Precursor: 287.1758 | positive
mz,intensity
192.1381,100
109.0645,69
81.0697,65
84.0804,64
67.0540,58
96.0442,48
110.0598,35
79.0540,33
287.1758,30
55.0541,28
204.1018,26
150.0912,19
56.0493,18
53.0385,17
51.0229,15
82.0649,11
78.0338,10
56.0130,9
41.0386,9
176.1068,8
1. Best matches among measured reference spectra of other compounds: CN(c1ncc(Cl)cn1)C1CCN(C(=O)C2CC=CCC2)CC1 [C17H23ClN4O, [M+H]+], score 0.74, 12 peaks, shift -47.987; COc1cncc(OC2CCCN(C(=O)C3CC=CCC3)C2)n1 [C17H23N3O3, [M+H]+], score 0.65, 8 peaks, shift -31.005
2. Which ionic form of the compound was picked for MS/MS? [M+H-H2O]+
3. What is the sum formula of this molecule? C17H24N2O3
4. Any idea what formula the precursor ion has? C17H23N2O2+
5. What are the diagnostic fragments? 84.0804 = tetrahydropyridinium (piperidine type)
6. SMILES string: C1(C(C)(O)CC(=O)N2CCC(Oc3ccccn3)CC2)CC1
7. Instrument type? Orbitrap ID-X, MSn scans merged into one pseudo-MS2
8. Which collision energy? merged NCE 20/30/40/60
